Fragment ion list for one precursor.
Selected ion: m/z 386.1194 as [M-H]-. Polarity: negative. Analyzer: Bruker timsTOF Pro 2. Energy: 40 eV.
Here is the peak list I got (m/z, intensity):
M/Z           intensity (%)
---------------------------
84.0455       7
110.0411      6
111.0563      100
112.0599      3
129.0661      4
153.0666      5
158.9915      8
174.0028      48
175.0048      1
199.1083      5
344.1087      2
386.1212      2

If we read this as [M-H]-, the neutral should be 386.1194 + 1.0073 = 387.1267 Da.
Formula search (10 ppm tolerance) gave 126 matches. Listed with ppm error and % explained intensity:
C16H22FN3O5S +0.7 ppm, 100%
C15H20F2N5O3P -1.3 ppm, 100%
C16H20ClF2N5O2 -1.8 ppm, 100%
On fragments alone C16H22FN3O5S and C15H20F2N5O3P are a draw. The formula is C16H22FN3O5S (+0.7 ppm, RDBE 7).
Fragments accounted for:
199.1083 C9H15N2O3-, loss of C7H6FNO2S
174.0028 C6H5FNO2S-, loss of C10H16N2O3
153.0666 C7H9N2O2-, loss of C9H12FNO3S
129.0661 C5H9N2O2-, loss of C11H12FNO3S
111.0563 C5H7N2O-, loss of C11H14FNO4S
84.0455 C4H6NO-, loss of C12H15FN2O4S
Substructure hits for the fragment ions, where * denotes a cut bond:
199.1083 *CC(=O)N1CCN(C(=O)OCC)CC1
174.0028 *NS(=O)(=O)c1ccc(F)cc1
153.0666 *CC(=O)N1CCN(C(*)=O)CC1
129.0661 *OC(=O)N1CCN(*)CC1
Note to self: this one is CCOC(=O)N1CCN(C(=O)CCNS(=O)(=O)c2ccc(F)cc2)CC1, C16H22FN3O5S.
